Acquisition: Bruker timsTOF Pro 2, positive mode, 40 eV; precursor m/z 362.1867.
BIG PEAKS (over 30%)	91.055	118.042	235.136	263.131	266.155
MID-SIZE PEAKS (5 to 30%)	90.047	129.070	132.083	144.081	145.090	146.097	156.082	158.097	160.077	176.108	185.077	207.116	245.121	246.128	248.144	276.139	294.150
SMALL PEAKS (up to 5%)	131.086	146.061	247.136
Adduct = [M+H]+
Neutral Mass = 361.1790
Precursor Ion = C22H24N3O2+
Fragments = 294.150 C19H20NO2+, 266.155 C18H20NO+, 263.131 C18H17NO+, 248.144 C18H18N+, 235.136 C17H17N+, 176.108 C11H14NO+, 91.055 C7H7+, 90.047 C7H6+
Diagnostic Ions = 91.055 = benzyl/tropylium
Formula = C22H23N3O2
Rdbe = 13
Groups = amide; alcohol; benzene ring; pyrrolidine; imidazole
Name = (1-{4-[(1H-imidazol-1-yl)methyl]benzoyl}-3-phenylpyrrolidin-3-yl)methanol
Smiles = O=C(c1ccc(Cn2ccnc2)cc1)N1CCC(CO)(c2ccccc2)C1
